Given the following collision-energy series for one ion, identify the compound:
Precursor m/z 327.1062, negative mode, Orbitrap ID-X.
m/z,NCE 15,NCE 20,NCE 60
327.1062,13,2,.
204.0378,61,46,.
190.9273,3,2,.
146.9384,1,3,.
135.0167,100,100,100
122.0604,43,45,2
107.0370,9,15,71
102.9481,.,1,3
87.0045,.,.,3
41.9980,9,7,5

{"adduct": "[M-H]-", "formula": "C14H15F3N4O2", "smiles": "n1c(C(F)(F)F)ccn1CCNC(=O)Nc1cccc(OC)c1"}
